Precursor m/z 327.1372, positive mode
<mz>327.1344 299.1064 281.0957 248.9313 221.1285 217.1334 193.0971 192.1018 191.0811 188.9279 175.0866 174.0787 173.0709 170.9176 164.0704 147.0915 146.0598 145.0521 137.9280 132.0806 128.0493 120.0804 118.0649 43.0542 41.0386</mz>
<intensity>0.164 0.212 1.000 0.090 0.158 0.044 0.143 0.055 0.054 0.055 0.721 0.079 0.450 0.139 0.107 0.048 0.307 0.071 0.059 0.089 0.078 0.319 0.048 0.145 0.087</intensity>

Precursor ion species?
[M+H]+
Which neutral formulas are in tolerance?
C15H22N2O4S (-0.3 ppm), C14H24ClFO5 (+0.9 ppm), C16H15FN6O (+2.4 ppm), C12H20F2N2O6 (+3.0 ppm), C16H23O5P (+4.9 ppm); 25 CHNOPSFCl formulas within 5 ppm
Empirical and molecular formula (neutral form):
C15H22N2O4S
Which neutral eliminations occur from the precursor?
C2H6O (ethanol) to 281.0957
Report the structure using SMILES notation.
CCCS(=O)(=O)N1CCc2ccc(NC(=O)OCC)cc2C1
Instrument:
Orbitrap ID-X, MSn scans merged into one pseudo-MS2
Collision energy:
stepped or merged NCE 15/20/40/60
